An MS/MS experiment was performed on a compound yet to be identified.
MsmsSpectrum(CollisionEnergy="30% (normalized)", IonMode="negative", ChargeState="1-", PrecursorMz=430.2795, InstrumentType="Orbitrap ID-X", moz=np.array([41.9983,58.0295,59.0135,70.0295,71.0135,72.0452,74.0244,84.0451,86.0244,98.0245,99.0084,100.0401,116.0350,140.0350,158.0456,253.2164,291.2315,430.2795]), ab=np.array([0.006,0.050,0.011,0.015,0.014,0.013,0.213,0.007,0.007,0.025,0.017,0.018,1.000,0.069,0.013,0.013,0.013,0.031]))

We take [M-H]-, so the intact neutral weighs 430.2795 + 1.0073 = 431.2868 Da.
Formula: C22H41NO7, -3.5 ppm, RDBE 3 (one of 17 candidates at 5 ppm).
What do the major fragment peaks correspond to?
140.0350 C6H6NO3-, loss of C16H34O4
116.0350 C4H6NO3-, loss of C18H34O4
74.0244 C2H4NO2-, loss of C20H36O5; glycinate
58.0295 C2H4NO-, loss of C20H36O6
Identified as Fumifungin (C22H41NO7); SMILES: CCCCCCC(O)CCCCCCC=CC(O)C(OC(C)=O)C(O)C(N)C(=O)O
Name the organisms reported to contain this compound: Aspergillus fumigatus
